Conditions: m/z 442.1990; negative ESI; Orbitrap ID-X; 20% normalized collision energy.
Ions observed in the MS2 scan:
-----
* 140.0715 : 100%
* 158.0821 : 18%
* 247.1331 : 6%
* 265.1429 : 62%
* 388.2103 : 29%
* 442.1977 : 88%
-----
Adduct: [M+Cl]-. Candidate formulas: C13H32F3N7O2S (+1.4 ppm), C20H35F2NO3S (-2.4 ppm), C22H33NO6 (-2.9 ppm), C20H32F3NO4 (+3.1 ppm), C26H33NOS (+3.2 ppm); 22 CHNOPSFCl formulas within 5 ppm. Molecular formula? C22H33NO6. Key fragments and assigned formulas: 265.1429 C15H21O4-; 247.1331 C15H19O3-; 158.0821 C7H12NO3-; 140.0715 C7H10NO2-. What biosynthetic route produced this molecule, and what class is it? Terpenoids / Sesquiterpenoids. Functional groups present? ester, lactone, amide, alcohol. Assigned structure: C(=O)(OC1CCC(C)(C)C2CC=C3C(=O)OCC3(O)C12C)C(NC(C)=O)C(C)C. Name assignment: Berkedrimane B. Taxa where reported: Penicillium solitum.
